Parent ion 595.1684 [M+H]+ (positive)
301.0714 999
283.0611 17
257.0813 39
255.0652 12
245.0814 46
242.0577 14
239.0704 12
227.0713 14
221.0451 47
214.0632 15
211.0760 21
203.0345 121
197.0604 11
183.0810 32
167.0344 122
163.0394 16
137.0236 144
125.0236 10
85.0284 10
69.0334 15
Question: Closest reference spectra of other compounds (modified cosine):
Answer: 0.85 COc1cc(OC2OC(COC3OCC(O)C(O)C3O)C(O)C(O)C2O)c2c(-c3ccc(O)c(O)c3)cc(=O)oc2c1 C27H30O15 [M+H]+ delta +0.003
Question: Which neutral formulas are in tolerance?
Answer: C27H27ClF4N6OS (+3.3 ppm), C25H30N4O11S (-3.5 ppm), C27H30O15 (+4.5 ppm); 441 CHNOPSFCl formulas within 5 ppm
Question: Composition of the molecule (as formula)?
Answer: C27H30O15
Question: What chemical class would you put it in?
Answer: Coumarins and derivatives / Coumarin glycosides
Question: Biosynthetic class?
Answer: Shikimates and Phenylpropanoids; Coumarins; Simple coumarins
Question: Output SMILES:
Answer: COc1cc(OC2OC(COC3OCC(O)(CO)C3O)C(O)C(O)C2O)c2c(-c3ccc(O)c(O)c3)cc(=O)oc2c1
Question: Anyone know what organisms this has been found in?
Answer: Hintonia standleyana, Hintonia latiflora
Question: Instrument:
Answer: Orbitrap ID-X
Question: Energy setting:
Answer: 60% (normalized)
